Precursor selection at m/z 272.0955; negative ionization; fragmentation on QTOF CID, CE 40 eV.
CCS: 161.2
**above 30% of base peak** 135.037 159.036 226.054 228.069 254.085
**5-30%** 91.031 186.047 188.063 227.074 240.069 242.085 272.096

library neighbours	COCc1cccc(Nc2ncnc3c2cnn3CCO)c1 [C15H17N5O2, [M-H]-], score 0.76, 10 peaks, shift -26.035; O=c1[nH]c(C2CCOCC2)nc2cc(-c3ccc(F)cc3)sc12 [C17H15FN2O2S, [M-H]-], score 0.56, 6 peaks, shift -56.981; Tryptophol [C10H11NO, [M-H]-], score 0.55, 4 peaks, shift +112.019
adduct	[M-H]-
neutral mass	273.1026
candidate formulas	C7H20ClN5O2S (+0.6 ppm), C13H12FN5O (+0.7 ppm), C9H17F2NO6 (+1.4 ppm), C8H21ClN3O3P (+6.8 ppm), C8H15N7O2S (+7.3 ppm); 24 CHNOPSFCl formulas within 10 ppm
formula	C13H12FN5O
fragments	254.085 C13H9FN5-, 242.085 C12H9FN5-, 240.069 C12H7FN5-, 228.069 C11H7FN5-, 226.054 C11H5FN5-
name	2-{4-[(4-fluorophenyl)amino]-1H-pyrazolo[3,4-d]pyrimidin-1-yl}ethan-1-ol
smiles	OCCn1ncc2c(Nc3ccc(F)cc3)ncnc21
